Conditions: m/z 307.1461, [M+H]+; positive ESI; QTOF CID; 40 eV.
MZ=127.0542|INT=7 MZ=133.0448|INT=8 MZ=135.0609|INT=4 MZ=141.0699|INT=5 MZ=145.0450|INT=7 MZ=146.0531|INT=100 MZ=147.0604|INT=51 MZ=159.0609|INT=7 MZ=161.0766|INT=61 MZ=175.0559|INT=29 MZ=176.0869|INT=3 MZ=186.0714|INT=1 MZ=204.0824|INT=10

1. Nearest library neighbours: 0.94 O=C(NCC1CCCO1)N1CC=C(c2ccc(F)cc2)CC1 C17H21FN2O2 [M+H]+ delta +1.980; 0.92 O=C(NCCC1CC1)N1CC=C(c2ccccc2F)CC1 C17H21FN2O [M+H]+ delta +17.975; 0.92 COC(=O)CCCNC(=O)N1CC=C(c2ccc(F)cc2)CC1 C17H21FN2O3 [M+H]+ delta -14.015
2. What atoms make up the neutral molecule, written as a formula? C16H19FN2O3
3. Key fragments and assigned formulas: 204.0824 C12H11FNO+; 175.0559 C11H8FO+; 161.0766 C11H10F+; 147.0604 C10H8F+; 146.0531 C10H7F+
4. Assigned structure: COC(=O)CCNC(=O)N1CC=C(c2ccc(F)cc2)CC1
